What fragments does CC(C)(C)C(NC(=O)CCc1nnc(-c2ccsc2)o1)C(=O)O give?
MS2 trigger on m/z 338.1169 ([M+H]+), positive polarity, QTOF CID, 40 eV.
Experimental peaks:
86.097 2
109.011 5
110.006 4
110.991 8
136.022 44
137.020 11
138.019 3
151.033 3
153.013 4
165.012 14
179.028 5
207.023 100
209.020 7
CCS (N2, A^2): 184.0
